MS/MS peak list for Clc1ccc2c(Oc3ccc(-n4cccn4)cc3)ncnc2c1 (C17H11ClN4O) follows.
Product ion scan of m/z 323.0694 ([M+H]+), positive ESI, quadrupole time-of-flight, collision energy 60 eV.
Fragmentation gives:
154.006,36 | 143.061,47 (C9H7N2+) | 126.011,94 | 117.047,34 | 116.050,80 | 99.000,83 | 90.034,100 | 89.039,38
